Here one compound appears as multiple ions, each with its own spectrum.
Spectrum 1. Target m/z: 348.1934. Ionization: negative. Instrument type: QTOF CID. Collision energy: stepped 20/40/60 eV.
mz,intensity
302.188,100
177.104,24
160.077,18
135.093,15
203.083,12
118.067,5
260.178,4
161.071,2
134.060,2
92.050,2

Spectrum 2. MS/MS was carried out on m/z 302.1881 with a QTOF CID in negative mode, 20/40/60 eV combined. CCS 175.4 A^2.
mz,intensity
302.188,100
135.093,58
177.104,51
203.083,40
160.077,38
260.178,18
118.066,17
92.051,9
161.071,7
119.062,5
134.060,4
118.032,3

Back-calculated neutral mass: 303.1952 from 348.1934 as [M+HCOO]-; 303.1954 from 302.1881 as [M-H]-.
Which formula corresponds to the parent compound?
C17H25N3O2
Assign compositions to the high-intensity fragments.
from the [M-H]- precursor, 260.178 C15H22N3O-; 203.083 C11H11N2O2-; 177.104 C10H13N2O-; 160.077 C10H10NO-; 135.093 C8H11N2-
Compound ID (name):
N-(3-{1-[(cyclohexylcarbamoyl)amino]ethyl}phenyl)acetamide
Structure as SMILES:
CC(=O)Nc1cccc(C(C)NC(=O)NC2CCCCC2)c1
